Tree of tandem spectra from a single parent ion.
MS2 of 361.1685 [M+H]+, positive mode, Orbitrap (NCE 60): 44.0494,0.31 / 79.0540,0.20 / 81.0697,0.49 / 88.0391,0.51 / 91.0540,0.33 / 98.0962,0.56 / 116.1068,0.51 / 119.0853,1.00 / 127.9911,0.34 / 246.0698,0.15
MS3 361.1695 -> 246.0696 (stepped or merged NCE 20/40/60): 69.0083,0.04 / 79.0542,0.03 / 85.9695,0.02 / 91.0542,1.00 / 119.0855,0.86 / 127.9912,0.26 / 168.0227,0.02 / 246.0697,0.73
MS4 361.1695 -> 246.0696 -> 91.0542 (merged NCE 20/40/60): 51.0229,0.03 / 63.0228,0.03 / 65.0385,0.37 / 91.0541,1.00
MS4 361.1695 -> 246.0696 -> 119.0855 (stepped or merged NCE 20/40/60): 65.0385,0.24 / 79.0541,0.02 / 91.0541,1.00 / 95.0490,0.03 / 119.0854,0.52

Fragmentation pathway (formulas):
C18H25N4O2S+ -(C6H13NO)-> C12H12N3OS+ -(C3HN3OS)-> C9H11+
{"formula": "C18H24N4O2S", "smiles": "C(O)C1CCCN(C(=O)Nc2nnc(C(C)(C)c3ccccc3)s2)C1"}
